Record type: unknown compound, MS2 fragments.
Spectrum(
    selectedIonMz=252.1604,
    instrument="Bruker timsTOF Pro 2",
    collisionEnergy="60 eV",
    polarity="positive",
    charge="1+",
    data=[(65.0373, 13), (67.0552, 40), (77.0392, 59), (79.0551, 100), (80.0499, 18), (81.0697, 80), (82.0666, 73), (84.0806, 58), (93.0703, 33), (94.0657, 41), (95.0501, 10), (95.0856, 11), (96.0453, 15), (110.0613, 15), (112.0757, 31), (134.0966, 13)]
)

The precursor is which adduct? [M+H]+
Proposed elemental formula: C14H21NO3
functional_groups: carboxylic acid; amide; piperidine
Which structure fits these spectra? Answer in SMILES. C1CCC=C(CC(=O)N2CCC(C(=O)O)CC2)C1
